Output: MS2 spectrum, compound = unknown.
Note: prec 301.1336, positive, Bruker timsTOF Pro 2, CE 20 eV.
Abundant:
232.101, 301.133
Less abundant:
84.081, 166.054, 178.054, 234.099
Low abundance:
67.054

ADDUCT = [M+H]+
NEUTRAL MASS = 300.1256
PRECURSOR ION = C12H21N4O3S+
FRAGMENTS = 232.101 C10H18NO3S+, 178.054 C6H12NO3S+, 166.054 C5H12NO3S+, 84.081 C5H10N+, 67.054 C5H7+
DIAGNOSTIC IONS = 84.081 = tetrahydropyridinium (piperidine type)
FORMULA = C12H20N4O3S
RDBE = 5
GROUPS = amide; sulfone; piperidine
SMILES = CCCS(=O)(=O)CC(=O)N1CCCC(n2cncn2)C1
